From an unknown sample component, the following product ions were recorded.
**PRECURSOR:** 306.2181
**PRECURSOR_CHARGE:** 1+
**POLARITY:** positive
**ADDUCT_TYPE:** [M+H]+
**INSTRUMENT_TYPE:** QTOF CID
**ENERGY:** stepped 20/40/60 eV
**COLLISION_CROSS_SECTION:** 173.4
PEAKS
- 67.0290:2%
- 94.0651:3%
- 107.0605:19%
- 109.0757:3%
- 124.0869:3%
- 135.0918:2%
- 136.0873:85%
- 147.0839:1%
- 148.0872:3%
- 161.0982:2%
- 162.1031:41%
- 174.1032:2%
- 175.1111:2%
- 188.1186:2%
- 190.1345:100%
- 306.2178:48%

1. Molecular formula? C17H27N3O2
2. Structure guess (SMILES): Cc1cc(C)nc(N2CCC(OCC3CCCCO3)CC2)n1
3. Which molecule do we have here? 4,6-dimethyl-2-{4-[(oxan-2-yl)methoxy]piperidin-1-yl}pyrimidine
